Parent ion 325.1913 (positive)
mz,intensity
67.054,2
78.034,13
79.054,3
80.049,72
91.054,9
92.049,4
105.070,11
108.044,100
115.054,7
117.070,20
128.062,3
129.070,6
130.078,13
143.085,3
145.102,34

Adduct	[M+H]+
Neutral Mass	324.1838
Formula	C20H24N2O2
Smiles	CCOc1ncccc1CNC(=O)Cc1ccc2c(c1)CCCC2
Instrument	Bruker timsTOF Pro 2
Collision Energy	60 eV
Ccs	182.1
